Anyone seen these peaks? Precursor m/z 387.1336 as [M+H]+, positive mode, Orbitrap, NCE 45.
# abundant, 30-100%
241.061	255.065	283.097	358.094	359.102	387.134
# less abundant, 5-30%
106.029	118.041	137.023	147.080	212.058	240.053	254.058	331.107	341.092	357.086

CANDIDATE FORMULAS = C20H22ClF3O2 (+0.7 ppm), C23H18N2O4 (-0.9 ppm), C16H15FN8O3 (+3.1 ppm), C9H23F4N6O2PS (-3.6 ppm), C10H23ClF4N6OS (-4.0 ppm); 71 CHNOPSFCl formulas within 5 ppm
FORMULA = C23H18N2O4
CLASS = Phenylpropanoids and polyketides > Flavonoids
SMILES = CCOc1ccccc1-c1cc(=O)c2ccc(NC(=O)c3ccncc3)cc2o1
